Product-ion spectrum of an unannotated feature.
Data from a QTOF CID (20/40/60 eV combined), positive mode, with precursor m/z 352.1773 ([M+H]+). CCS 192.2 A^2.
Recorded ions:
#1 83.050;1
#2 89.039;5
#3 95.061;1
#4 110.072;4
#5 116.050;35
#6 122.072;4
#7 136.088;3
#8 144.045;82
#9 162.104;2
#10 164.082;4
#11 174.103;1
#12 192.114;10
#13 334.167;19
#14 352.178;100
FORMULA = C19H21N5O2
SMILES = Cc1nccc(NC2COCCC2NC(=O)c2cc3ccccn3c2)n1
